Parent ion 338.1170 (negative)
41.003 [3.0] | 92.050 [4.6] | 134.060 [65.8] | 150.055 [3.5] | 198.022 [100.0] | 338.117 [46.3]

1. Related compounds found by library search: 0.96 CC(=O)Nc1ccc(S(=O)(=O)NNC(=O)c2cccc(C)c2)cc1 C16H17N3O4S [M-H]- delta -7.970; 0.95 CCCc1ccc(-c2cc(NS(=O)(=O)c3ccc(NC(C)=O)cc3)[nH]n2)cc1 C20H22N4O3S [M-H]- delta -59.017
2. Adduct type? [M-H]-
3. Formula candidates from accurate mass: C16H22FN3S2 (+1.1 ppm), C13H23FNO6P (-1.3 ppm), C17H22ClNO4 (+1.6 ppm), C15H21N3O4S (-3.0 ppm); 30 CHNOPSFCl formulas within 5 ppm
4. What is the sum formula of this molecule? C15H21N3O4S
5. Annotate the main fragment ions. 198.022 C8H8NO3S-, 134.060 C8H8NO-, 92.050 C6H6N-
6. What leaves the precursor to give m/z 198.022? C7H12N2O
7. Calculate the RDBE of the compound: 7
8. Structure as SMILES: CC(=O)Nc1ccc(S(=O)(=O)NNC(=O)C2CCCCC2)cc1
9. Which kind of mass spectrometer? Orbitrap ID-X
10. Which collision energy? merged NCE 20/30/60
